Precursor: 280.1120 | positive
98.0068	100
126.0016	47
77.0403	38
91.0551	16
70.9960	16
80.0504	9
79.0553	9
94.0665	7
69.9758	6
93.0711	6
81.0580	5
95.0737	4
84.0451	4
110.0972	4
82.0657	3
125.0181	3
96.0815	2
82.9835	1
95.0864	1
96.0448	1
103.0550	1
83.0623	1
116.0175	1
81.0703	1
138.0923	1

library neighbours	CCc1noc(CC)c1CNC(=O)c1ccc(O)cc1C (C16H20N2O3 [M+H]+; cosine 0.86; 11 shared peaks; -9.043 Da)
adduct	[M+H]+
formula	C13H17N3O2S
fragments	126.0016 C5H4NOS+, 98.0068 C4H4NS+, 91.0551 C7H7+, 80.0504 C5H6N+, 79.0553 C6H7+
smiles	Cc1cc(C(=O)NC2CCC(=O)NC2C2CC2)ns1
instrument	Bruker timsTOF Pro 2
collision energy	60 eV
ccs	168.9
